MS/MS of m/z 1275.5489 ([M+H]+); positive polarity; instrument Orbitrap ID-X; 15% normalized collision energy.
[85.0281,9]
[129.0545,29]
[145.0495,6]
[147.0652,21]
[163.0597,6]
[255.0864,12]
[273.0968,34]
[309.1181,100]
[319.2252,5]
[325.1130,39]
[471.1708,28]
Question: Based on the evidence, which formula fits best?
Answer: C56H90O32
Question: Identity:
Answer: Rebaudioside n
Question: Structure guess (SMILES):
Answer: C=C1CC23CCC4C(C)(C(=O)OC5OC(CO)C(O)C(OC6OC(CO)C(O)C(O)C6O)C5OC5OC(C)C(O)C(O)C5O)CCCC4(C)C2CCC1(OC1OC(CO)C(O)C(OC2OC(CO)C(O)C(O)C2O)C1OC1OC(CO)C(O)C(O)C1O)C3
